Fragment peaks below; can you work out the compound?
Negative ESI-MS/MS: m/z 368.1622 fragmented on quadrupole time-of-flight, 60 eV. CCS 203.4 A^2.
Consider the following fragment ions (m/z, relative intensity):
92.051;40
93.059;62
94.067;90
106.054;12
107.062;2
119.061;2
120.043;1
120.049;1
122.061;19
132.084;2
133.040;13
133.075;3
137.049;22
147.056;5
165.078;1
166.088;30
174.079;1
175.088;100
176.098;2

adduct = [M-H]-
formula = C20H23N3O4
groups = ester, amide, lactam, benzene ring
smiles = CCOC(=O)c1c(C)[nH]c(C(=O)Nc2ccc(N3CCCC3=O)cc2)c1C
